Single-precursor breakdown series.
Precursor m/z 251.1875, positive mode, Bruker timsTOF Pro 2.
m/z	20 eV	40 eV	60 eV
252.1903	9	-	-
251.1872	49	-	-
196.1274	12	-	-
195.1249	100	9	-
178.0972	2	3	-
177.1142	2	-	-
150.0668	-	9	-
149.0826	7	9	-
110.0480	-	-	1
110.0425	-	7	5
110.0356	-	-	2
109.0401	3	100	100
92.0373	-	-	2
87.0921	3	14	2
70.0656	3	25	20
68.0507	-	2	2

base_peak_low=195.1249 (C9H15N4O+); base_peak_high=109.0401 (C5H5N2O+)
1. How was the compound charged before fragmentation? [M+H]+
2. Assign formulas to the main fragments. 195.1249 C9H15N4O+, 109.0401 C5H5N2O+, 87.0921 C4H11N2+, 70.0656 C4H8N+
3. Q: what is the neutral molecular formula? C13H22N4O
4. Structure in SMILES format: Cc1cc(C(=O)N2CCC(N)C2)nn1C(C)(C)C
